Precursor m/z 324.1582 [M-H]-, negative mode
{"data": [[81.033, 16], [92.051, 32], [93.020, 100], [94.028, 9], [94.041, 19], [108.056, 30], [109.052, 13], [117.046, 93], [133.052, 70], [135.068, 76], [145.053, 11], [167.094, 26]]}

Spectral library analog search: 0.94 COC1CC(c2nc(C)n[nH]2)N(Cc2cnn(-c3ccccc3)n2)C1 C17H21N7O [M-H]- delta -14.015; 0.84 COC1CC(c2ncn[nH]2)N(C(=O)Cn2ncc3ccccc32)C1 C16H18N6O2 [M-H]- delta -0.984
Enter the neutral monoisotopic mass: 325.1651
Best-fit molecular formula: C16H19N7O
Fragment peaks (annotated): 167.094 C7H11N4O-; 135.068 C6H7N4-; 133.052 C6H5N4-; 108.056 C5H6N3-; 94.041 C4H4N3-; 93.020 C3HN4-; 92.051 C6H6N-; 81.033 C5H5O-
Anyone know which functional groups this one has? methoxy, tertiary amine, benzene ring, pyrrolidine
Report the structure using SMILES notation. COC1CC(c2ncn[nH]2)N(Cc2cnn(-c3ccccc3)n2)C1
Which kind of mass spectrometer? Bruker timsTOF Pro 2
Collision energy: 60 eV
Collision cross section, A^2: 184.9
